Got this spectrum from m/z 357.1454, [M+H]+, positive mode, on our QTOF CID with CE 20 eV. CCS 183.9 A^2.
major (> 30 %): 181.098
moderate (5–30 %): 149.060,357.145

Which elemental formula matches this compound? C19H20N2O5
Which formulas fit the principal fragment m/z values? 181.098 C9H13N2O2+, 149.060 C9H9O2+
Translate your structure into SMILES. COc1ccc(NC(C)=O)cc1NC(=O)Cc1ccc2c(c1)OCCO2
